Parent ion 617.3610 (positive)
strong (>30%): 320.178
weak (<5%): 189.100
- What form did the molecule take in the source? [2M+Na]+
- Exact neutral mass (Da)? 297.1875
- What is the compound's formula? C15H27N3OS
- Formula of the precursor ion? C30H54N6NaO2S2+
- Identify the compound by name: N-[(1-cyclopropylpyrrolidin-3-yl)methyl]-2,2-dimethylthiomorpholine-4-carboxamide
- Putative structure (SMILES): CC1(C)CN(C(=O)NCC2CCN(C3CC3)C2)CCS1
- Which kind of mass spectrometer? Bruker timsTOF Pro 2
- Energy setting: 60 eV
- CCS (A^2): 250.3
